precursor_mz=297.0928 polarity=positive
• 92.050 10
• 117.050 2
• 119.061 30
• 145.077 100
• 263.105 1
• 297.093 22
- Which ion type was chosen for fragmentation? [M+H]+
- Possible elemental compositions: C14H12N6S (+3.7 ppm), C10H17F5O2S (-4.8 ppm), C12H15F3O5 (-5.5 ppm), C16H10F2N4 (-6.2 ppm), C12H18ClFO5 (+9.6 ppm); 47 CHNOPSFCl formulas within 10 ppm
- Which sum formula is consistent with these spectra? C14H12N6S
- Structure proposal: S(Cc1cn2cc(C)ccc2n1)c1ncc(C#N)c(N)n1
- Which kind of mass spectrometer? Bruker timsTOF Pro 2
- Which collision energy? stepped 20/40/60 eV
